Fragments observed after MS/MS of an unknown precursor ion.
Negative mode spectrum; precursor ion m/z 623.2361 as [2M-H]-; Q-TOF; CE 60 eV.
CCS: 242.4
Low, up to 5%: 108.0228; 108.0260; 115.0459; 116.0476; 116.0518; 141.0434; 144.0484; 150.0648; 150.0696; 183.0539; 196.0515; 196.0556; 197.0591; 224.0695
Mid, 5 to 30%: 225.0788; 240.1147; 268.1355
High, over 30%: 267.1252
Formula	C16H16N4O3
Smiles	CC(C)(C(=O)O)n1cc(NC(=O)c2cccc(CC#N)c2)cn1
